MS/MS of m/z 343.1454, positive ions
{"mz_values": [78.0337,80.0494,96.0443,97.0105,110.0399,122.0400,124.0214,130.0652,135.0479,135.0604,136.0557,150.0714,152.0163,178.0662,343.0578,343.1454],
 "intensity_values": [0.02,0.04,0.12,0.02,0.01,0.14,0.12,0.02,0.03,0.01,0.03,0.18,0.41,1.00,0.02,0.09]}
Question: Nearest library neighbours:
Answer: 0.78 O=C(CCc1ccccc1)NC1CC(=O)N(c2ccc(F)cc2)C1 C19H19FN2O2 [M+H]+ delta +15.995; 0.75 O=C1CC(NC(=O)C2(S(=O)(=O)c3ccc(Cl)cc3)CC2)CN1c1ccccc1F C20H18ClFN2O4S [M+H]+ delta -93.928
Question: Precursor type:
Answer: [M+H]+
Question: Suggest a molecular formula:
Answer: C19H19FN2O3
Question: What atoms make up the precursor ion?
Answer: C19H20FN2O3+
Question: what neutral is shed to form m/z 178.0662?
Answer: C9H11NO2
Question: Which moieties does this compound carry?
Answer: amide; lactam; benzene ring; aryl fluoride
Question: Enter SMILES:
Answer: Cc1ccccc1OCC(=O)NC1CC(=O)N(c2ccc(F)cc2)C1
Question: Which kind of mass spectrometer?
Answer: Orbitrap ID-X
Question: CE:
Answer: NCE 20/30/60 merged
